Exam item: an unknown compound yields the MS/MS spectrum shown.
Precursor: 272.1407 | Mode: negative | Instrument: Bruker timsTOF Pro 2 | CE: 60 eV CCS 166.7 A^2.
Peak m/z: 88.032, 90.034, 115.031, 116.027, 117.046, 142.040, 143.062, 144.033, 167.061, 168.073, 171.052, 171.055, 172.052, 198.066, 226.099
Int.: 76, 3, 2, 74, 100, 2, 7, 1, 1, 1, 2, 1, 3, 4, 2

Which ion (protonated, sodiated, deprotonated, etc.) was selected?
[M-H]-
Q: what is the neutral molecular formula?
C15H19N3O2
Compound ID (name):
3-(3-ethoxypiperidine-1-carbonyl)-1H-indazole
Structure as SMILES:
CCOC1CCCN(C(=O)c2n[nH]c3ccccc23)C1
